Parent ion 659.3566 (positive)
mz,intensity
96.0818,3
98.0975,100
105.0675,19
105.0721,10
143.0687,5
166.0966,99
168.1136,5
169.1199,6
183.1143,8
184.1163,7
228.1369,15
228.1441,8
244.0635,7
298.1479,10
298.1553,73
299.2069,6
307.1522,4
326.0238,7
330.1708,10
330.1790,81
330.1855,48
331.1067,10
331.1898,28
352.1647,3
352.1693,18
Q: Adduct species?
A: [2M+H]+
Q: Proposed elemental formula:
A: C18H23N3O3
Q: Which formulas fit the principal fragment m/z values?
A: 298.1553 C17H20N3O2+, 166.0966 C8H12N3O+, 98.0975 C6H12N+
Q: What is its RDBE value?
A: 9
Q: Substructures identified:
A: amide; methoxy; benzene ring
Q: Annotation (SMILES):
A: COCc1cccc(CC(=O)N2CCCCCC2c2ncon2)c1
Q: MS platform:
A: Bruker timsTOF Pro 2
Q: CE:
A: 20/40/60 eV combined
